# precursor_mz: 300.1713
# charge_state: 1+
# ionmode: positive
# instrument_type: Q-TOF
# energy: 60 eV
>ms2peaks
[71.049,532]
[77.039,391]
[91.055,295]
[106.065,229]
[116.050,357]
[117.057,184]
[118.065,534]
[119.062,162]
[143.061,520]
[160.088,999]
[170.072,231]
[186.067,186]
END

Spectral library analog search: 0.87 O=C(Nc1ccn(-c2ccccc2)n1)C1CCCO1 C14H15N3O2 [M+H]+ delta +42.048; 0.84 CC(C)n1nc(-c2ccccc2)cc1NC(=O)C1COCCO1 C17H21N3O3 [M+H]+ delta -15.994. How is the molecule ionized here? [M+H]+. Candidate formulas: C17H21N3O2 (+2.2 ppm), C14H25ClF3N (+4.2 ppm), C9H26ClN7S (-6.2 ppm), C12H27FNO4P (-7.2 ppm), C11H26ClN3O4 (+9.5 ppm); 22 CHNOPSFCl formulas within 10 ppm. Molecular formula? C17H21N3O2. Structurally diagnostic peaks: 77.039 = phenyl. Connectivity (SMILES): CC(C)n1nc(-c2ccccc2)cc1NC(=O)C1CCCO1. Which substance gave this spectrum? N-[3-phenyl-1-(propan-2-yl)-1H-pyrazol-5-yl]oxolane-2-carboxamide.
